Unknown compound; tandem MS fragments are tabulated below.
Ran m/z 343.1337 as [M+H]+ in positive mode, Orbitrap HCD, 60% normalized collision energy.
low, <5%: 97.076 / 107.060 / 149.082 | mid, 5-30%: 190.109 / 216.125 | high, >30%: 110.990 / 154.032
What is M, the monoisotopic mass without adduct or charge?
342.1263
Which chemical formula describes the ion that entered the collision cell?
C16H19N6OS+
Loss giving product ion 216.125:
C5H5NOS
Assigned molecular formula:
C16H18N6OS
Hydrogen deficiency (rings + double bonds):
11
Any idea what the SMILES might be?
Cc1cc(C)n(-c2ccc(NCCNC(=O)c3cccs3)nn2)n1
